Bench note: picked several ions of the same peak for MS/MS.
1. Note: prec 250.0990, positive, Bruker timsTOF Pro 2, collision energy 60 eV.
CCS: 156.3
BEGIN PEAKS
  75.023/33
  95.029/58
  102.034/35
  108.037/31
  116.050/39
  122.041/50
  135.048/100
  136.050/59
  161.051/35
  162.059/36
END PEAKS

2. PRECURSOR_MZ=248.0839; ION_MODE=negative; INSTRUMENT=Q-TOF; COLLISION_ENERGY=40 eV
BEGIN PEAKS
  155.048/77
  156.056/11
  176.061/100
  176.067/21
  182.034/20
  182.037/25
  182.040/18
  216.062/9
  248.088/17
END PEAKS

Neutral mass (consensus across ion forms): 249.0917 from 250.0990 as [M+H]+, 249.0912 from 248.0839 as [M-H]-
Empirical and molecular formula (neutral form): C12H12FN3O2. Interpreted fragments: from the [M+H]+ precursor, 162.059 C9H7FN2+, 135.048 C8H6FN+, 122.041 C7H5FN+, 116.050 C8H6N+, 95.029 C6H4F+. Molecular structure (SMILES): COCC(=O)Nc1ccc(-n2cccn2)c(F)c1. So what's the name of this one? N-[3-fluoro-4-(1H-pyrazol-1-yl)phenyl]-2-methoxyacetamide.
